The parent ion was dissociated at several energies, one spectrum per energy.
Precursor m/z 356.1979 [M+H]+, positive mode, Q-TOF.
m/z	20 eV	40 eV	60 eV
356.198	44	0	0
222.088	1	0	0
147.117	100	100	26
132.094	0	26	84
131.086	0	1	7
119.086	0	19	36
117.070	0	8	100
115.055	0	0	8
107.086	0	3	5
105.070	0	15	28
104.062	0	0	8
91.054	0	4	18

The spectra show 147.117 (C11H15+) as the strongest signal at low energy, with 117.070 (C9H9+) taking its place at high energy.
Q: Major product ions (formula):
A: 147.117 C11H15+, 132.094 C10H12+, 119.086 C9H11+, 117.070 C9H9+, 91.054 C7H7+
Q: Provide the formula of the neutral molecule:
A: C20H25N3O3
Q: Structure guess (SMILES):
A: COC(=O)N1CCc2nn(Cc3ccc(C(C)(C)C)cc3)c(=O)cc2C1
